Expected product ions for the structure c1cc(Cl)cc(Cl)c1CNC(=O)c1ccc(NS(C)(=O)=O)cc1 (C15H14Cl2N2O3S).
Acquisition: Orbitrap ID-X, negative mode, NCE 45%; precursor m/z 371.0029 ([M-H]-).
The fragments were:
ions <- data.frame(productMz = c(117.0453, 292.0166, 293.0244, 92.0501, 76.9698, 195.0226, 371.0014, 134.0481, 170.0276, 220.0634, 41.9981, 63.9619, 116.0376, 255.0314, 169.0196, 155.0042),
  y = c(100, 90, 81, 43, 28, 28, 20, 16, 14, 11, 6, 6, 6, 4, 3, 3),
  label = c("C7H5N2-", "C14H10Cl2N2O-", "C14H11Cl2N2O-", "C6H6N-", "CHO2S-", "C8H7N2O2S-", "C15H13Cl2N2O3S-", "C7H6N2O-", "C7H8NO2S-", "C14H8N2O-", "CNO-", "O2S-", "C7H4N2-", NA, NA, NA))
